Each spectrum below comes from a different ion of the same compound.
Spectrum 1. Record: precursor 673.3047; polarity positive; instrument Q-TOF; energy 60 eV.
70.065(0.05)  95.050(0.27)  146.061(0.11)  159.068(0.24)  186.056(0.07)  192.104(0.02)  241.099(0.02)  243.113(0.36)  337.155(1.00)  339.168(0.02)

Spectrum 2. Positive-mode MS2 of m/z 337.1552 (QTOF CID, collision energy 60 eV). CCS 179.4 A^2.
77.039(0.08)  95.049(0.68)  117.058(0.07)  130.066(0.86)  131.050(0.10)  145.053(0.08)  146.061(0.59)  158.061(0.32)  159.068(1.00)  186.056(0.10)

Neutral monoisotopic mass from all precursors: 336.1487 from 673.3047 as [2M+H]+, 336.1479 from 337.1552 as [M+H]+.
Q: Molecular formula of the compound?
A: C20H20N2O3
Q: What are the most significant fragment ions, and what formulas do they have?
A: from the [M+H]+ precursor, 159.068 C10H9NO+; 158.061 C10H8NO+; 146.061 C9H8NO+; 130.066 C9H8N+; 95.049 C6H7O+
Q: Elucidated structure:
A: Cc1ccc(CN(C(=O)Cn2ccc(=O)c3ccccc32)C2CC2)o1
